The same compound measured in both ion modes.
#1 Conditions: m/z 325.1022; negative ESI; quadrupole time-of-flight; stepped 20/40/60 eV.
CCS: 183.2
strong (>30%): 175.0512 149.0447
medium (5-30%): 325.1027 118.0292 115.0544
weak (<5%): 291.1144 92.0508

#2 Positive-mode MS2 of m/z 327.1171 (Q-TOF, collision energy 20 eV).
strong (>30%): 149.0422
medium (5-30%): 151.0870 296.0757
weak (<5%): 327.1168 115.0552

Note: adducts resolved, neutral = 326.1095 from 325.1022 as [M-H]-, 326.1098 from 327.1171 as [M+H]+.
Give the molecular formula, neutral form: C18H18N2O2S
Main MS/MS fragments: from the [M-H]- precursor, 175.0512 C9H7N2O2-, 149.0447 C9H9S-, 118.0292 C7H4NO-, 115.0544 C9H7-
Top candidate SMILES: CNC(=O)c1cccc(NC(=O)C2SCCc3ccccc32)c1
Proper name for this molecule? N-[3-(methylcarbamoyl)phenyl]-3,4-dihydro-1H-2-benzothiopyran-1-carboxamide
